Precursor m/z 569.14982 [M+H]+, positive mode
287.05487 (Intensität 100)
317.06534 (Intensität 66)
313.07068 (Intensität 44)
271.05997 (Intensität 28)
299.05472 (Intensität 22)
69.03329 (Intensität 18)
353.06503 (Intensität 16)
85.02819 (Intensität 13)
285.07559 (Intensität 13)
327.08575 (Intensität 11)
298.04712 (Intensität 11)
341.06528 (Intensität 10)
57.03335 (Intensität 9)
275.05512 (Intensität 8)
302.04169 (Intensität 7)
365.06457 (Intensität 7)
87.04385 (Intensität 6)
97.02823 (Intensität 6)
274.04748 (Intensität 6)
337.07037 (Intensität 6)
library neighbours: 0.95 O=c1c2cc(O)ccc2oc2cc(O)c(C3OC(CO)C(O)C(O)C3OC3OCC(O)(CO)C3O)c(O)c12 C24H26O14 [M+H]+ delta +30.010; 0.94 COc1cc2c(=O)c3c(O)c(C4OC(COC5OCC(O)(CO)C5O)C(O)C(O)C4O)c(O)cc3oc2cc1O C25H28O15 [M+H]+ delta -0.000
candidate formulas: C25H28O15 (-0.5 ppm), C20H30FN4O10PS (+3.7 ppm), C25H27F6O6P (-4.2 ppm), C15H26F6N4O12 (-4.6 ppm); 402 CHNOPSFCl formulas within 5 ppm
formula: C25H28O15
fragments: 317.06534 C16H13O7+; 313.07068 C17H13O6+; 299.05472 C16H11O6+; 287.05487 C15H11O6+; 271.05997 C15H11O5+
class: Organoheterocyclic compounds > Benzopyrans
np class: Shikimates and Phenylpropanoids > Xanthones > Plant xanthones
groups: phenol, alcohol, methoxy, benzene ring
smiles: COc1cc2c(=O)c3c(O)c(C4OC(CO)C(O)C(O)C4OC4OCC(O)(CO)C4O)c(O)cc3oc2cc1O
name: Polygalaxanthone XI
instrument: Orbitrap ID-X
collision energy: 60% (normalized)
